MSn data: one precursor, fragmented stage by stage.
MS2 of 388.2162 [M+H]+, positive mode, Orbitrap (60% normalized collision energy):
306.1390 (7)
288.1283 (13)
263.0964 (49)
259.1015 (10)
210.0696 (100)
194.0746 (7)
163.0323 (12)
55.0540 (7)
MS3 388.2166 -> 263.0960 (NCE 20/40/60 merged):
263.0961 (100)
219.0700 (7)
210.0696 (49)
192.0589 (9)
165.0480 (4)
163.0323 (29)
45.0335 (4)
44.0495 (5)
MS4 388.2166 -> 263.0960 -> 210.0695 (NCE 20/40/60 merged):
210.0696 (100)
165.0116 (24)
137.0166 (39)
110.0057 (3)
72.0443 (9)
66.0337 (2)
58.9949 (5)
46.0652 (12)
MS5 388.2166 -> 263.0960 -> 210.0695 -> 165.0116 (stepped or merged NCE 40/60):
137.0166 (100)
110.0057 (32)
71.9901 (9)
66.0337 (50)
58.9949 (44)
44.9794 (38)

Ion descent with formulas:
C20H30N5OS+ -(C8H15N)-> C12H15N4OS+ -(C3H3N)-> C9H12N3OS+ -(C2H7N)-> C7H5N2OS+
FORMULA	C20H29N5OS
SMILES	CN(C)c1nc(C(=O)N2CCN(C3CCCCC3)CC2)nc2csc(C)c12
NAME	2-(4-CYCLOHEXYLPIPERAZINE-1-CARBONYL)-N,N,5-TRIMETHYLTHIENO[3,4-D]PYRIMIDIN-4-AMINE
